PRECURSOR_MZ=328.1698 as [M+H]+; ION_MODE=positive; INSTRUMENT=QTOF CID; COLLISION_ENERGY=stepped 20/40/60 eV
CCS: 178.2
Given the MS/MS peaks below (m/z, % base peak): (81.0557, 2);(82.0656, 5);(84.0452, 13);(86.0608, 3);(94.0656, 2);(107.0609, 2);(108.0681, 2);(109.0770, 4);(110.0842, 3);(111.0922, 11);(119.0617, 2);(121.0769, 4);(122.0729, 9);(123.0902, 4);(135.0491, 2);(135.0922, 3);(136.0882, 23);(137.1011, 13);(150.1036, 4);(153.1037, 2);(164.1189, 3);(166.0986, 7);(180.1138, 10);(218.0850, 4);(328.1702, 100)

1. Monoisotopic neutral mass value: 327.1617
2. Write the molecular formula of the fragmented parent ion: C15H26N3O3S+
3. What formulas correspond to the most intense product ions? 180.1138 C9H14N3O+, 166.0986 C8H12N3O+, 150.1036 C8H12N3+, 136.0882 C7H10N3+, 123.0902 C7H11N2+, 121.0769 C7H9N2+, 111.0922 C6H11N2+, 84.0452 C4H6NO+
4. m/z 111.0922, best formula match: C6H11N2+
5. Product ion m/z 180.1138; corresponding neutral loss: C6H12O2S
6. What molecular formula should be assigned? C15H25N3O3S
7. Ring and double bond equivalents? 5
8. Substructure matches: sulfonamide; morpholine; pyrazole
9. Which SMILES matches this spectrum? Cc1nn(C)c(C)c1C1COCCN1S(=O)(=O)CCC1CC1
